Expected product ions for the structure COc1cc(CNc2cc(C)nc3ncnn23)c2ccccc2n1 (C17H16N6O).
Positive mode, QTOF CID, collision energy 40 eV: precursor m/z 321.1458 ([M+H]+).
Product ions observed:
strong (>30%): 115.055 142.065 144.081 154.065 172.076 173.083
medium (5-30%): 122.059 127.054 130.065 132.045 149.070 321.146
